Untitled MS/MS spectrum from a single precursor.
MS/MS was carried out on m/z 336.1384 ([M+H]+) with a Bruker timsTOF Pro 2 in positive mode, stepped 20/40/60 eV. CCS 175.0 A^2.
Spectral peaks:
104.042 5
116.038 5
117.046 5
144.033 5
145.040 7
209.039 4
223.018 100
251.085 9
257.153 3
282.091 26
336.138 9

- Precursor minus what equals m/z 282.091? C4H6
- Empirical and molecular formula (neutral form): C16H21N3O3S
- How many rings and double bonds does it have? 8
- Annotated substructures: amide; sulfone; pyridine; imidazole
- Proposed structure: O=S(C)(=O)c1nc(C(=O)N(CCC)CC2CC2)c2ccccn12
